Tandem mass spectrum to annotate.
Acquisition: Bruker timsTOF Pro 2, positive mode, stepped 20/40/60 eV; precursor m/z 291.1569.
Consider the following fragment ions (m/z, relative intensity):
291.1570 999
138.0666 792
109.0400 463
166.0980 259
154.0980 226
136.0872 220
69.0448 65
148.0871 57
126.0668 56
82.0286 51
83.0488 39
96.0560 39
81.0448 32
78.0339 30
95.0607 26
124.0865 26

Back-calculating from [M+H]+, 291.1569 - 1.0073 yields a neutral mass of 290.1496 Da.
Formula: C13H18N6O2, +1.7 ppm, RDBE 8 (one of 22 candidates at 10 ppm).
Peak-by-peak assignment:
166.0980 C8H12N3O+, loss of C5H7N3O
154.0980 C7H12N3O+, loss of C6H7N3O
148.0871 C8H10N3+, loss of C5H9N3O2
138.0666 C6H8N3O+, loss of C7H11N3O
136.0872 C7H10N3+, loss of C6H9N3O2
109.0400 C5H5N2O+, loss of C8H14N4O
69.0448 C3H5N2+, loss of C10H14N4O2
Observed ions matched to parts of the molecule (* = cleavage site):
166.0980 *CC1CCOC1c1nnc(C)[nH]1
154.0980 *C1CCOC1c1nnc(C)[nH]1
138.0666 *CNc1nccc(OC)n1
109.0400 *c1nccc(OC)n1
The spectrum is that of 4-methoxy-N-{[(2S,3S)-2-(5-methyl-4H-1,2,4-triazol-3-yl)oxolan-3-yl]methyl}pyrimidin-2-amine, C13H18N6O2, SMILES COc1ccnc(NCC2CCOC2c2nnc(C)[nH]2)n1.
